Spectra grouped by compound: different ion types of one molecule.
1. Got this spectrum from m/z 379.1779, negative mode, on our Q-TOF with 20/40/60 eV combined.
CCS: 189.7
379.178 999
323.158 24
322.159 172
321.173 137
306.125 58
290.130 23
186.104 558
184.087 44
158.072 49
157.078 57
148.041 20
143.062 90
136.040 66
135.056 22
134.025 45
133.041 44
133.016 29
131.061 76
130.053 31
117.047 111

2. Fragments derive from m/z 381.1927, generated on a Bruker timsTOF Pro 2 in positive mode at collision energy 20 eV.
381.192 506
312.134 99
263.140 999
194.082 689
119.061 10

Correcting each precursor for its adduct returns 380.1852 from 379.1779 as [M-H]-, 380.1854 from 381.1927 as [M+H]+.
Q: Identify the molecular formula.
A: C21H24N4O3
Q: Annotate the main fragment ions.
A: from the [M-H]- precursor, 322.159 C19H20N3O2-, 321.173 C19H21N4O-, 186.104 C11H12N3-, 143.062 C9H7N2-, 117.047 C7H5N2-
Q: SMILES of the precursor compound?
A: COc1ccc(CN2CCCC2c2nc3ccccc3[nH]2)cc1OCC(N)=O
